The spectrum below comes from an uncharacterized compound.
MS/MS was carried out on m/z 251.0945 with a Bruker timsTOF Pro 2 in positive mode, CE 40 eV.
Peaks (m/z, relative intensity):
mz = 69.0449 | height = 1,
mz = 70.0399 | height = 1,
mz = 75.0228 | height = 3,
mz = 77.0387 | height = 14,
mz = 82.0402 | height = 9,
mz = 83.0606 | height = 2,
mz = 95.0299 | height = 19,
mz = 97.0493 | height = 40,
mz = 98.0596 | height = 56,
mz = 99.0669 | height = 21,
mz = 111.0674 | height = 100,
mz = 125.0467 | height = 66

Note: [M+H]+ assumed; M = 251.0945 - 1.0073 = 250.0872 Da.
Formula: C11H11FN4O2, +2.5 ppm, RDBE 8 (one of 18 candidates at 10 ppm).
Taking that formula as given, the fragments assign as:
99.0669 C3H7N4+, loss of C8H5FO2
97.0493 C3H5N4+, loss of C8H7FO2
95.0299 C6H4F+, loss of C5H8N4O2
82.0402 C3H4N3+, loss of C8H8FNO2
77.0387 C6H5+, loss of C5H7FN4O2; phenyl
Annotated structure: 2-(2-fluorophenoxy)-N-(4-methyl-4H-1,2,4-triazol-3-yl)acetamide (C11H11FN4O2), Cn1cnnc1NC(=O)COc1ccccc1F
